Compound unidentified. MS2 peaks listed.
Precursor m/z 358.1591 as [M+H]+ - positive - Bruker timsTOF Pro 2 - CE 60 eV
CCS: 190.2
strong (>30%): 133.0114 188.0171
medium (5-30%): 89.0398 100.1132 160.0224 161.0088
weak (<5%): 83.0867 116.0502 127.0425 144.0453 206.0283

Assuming [M+H]+, subtracting the adduct gives 358.1591 - 1.0073 = 357.1518 Da for the neutral.
Taking C19H23N3O2S from the 67 candidates at 10 ppm (+2.0 ppm error, RDBE 10).
Sub-formulas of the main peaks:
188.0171 C10H6NOS+, loss of C9H18N2O
160.0224 C9H6NS+, loss of C10H18N2O2
100.1132 C6H14N+, loss of C13H10N2O2S
Confirmed: CC(NC(=O)c1ncsc1-c1ccccc1)C(=O)N1CCCCC1C (C19H23N3O2S).
